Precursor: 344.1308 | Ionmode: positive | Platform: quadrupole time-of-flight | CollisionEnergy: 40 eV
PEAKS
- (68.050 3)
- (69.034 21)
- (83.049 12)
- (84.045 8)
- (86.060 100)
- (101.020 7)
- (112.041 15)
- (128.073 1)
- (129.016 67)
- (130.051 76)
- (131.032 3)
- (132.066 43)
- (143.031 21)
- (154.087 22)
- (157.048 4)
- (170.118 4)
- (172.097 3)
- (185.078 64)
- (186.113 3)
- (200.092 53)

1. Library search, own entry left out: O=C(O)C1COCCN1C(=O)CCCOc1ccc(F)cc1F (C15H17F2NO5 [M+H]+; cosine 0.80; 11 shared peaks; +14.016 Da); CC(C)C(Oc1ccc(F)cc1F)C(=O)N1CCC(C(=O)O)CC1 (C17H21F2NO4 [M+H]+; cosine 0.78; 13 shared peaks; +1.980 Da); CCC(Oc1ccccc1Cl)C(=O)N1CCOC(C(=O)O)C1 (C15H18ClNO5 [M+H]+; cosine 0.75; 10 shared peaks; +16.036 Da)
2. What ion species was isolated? [M+H]+
3. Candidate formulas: C16H19F2NO5 (+1.1 ppm), C12H18FN7O2S (+2.5 ppm), C11H20ClF2N5O3 (+3.6 ppm), C10H20F2N5O4P (+4.2 ppm), C9H22FN7O2S2 (-7.3 ppm); 64 CHNOPSFCl formulas within 10 ppm
4. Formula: C16H19F2NO5
5. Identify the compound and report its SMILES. CC(C)C(Oc1ccc(F)cc1F)C(=O)N1CCOC(C(=O)O)C1
